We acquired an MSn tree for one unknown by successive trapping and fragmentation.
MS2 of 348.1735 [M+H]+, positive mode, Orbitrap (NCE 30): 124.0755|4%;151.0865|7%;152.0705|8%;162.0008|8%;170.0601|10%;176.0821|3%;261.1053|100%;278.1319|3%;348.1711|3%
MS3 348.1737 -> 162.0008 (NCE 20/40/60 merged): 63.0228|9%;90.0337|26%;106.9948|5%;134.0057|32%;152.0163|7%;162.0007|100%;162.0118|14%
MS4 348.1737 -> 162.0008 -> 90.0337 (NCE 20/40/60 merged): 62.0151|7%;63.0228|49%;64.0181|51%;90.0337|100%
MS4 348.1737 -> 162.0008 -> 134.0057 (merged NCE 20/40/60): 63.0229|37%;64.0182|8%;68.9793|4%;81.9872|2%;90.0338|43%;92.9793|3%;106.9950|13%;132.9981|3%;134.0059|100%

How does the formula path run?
C18H26N3O2S+ -(C10H22N2O)-> C8H4NOS+ -(C2OS)-> C6H4N+
C18H26N3O2S+ -(C10H22N2O)-> C8H4NOS+ -(CO)-> C7H4NS+
Question: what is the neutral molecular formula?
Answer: C18H25N3O2S
Question: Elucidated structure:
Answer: CC(C)C(=O)NC(=S)Nc1ccc(C(=O)N2CCCCCC2)cc1
